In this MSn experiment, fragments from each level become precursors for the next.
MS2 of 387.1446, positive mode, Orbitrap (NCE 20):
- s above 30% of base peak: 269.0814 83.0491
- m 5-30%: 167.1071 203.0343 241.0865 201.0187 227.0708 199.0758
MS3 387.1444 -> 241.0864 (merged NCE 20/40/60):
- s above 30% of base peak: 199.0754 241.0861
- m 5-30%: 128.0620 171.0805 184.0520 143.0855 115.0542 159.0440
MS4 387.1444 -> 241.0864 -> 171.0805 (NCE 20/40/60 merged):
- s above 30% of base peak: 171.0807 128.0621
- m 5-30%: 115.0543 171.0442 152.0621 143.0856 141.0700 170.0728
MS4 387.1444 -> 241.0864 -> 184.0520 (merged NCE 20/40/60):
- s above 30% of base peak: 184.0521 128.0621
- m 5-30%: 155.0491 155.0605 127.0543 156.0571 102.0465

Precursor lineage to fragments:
C21H23O7+ -(C6H10O4)-> C15H13O3+ -(C3H5O)-> C12H8O2+
Q: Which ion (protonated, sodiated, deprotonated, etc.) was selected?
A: [M+H]+
Q: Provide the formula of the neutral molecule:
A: C21H22O7
Q: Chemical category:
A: Phenylpropanoids and polyketides > Coumarins and derivatives > Furanocoumarins
Q: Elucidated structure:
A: CC=C(C)C(=O)OC(C)(C)C(O)COc1c2occc2cc2ccc(=O)oc12
Q: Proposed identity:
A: [3-hydroxy-2-methyl-4-(7-oxofuro[3,2-g]chromen-9-yl)oxybutan-2-yl] (Z)-2-methylbut-2-enoate
